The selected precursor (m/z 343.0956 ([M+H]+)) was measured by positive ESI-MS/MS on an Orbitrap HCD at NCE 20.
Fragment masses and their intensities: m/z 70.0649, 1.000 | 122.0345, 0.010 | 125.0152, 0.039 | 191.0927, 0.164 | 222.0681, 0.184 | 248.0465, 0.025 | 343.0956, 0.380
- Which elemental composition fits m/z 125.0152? C7H6Cl+
- Any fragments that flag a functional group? 125.0152 = chlorobenzyl; 70.0649 = pyrrolinium (proline/pyrrolidine immonium)
- Formula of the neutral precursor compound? C17H15ClN4O2
- Calc. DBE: 12
- Write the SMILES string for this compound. C(C(=O)N1CCC(Oc2nccnc2C#N)C1)c1ccc(Cl)cc1
